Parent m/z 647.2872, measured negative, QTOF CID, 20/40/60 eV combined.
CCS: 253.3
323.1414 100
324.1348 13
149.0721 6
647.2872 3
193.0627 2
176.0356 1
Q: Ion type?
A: [2M-H]-
Q: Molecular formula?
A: C19H20N2O3
Q: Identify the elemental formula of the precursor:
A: C38H39N4O6-
Q: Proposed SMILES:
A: O=C(NCc1cccc(C(=O)O)c1)NCC1CCc2ccccc21
